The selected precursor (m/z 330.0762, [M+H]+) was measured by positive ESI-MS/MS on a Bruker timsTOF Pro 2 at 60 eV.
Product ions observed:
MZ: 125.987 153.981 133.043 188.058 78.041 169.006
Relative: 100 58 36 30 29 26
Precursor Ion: C15H13ClN5O2+
Fragments: 169.006 C8H6ClO2+
Formula: C15H12ClN5O2
Rdbe: 12
Smiles: COc1ccc(Cl)cc1C(=O)Nc1ccc(-n2cnnn2)cc1
